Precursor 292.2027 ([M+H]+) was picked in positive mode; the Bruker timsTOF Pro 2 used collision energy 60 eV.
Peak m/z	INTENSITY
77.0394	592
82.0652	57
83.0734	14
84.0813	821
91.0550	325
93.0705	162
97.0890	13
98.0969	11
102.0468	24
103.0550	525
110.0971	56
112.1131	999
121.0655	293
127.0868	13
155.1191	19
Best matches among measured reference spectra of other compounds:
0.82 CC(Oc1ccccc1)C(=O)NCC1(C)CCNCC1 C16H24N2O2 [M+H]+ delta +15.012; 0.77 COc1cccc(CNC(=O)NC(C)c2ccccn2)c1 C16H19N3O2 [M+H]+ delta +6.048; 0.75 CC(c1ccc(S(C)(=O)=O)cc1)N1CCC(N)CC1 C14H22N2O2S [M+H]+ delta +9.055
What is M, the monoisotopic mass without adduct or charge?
291.1947
Identify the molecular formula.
C16H25N3O2
Precursor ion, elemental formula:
C16H26N3O2+
rdbe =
6
Predicted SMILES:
CCN1CCCC(NC(=O)NC(C)c2cccc(O)c2)C1
